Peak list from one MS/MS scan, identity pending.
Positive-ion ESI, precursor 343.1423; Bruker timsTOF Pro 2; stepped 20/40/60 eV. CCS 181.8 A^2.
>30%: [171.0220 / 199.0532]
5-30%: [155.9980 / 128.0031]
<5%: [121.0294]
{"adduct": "[M+H]+", "formula": "C16H23ClN2O4", "name": "(2R,3S)-4-[(3-chloro-4-ethoxy-5-methoxyphenyl)methyl]-2-methylmorpholine-3-carboxamide", "smiles": "CCOc1c(Cl)cc(CN2CCOC(C)C2C(N)=O)cc1OC"}
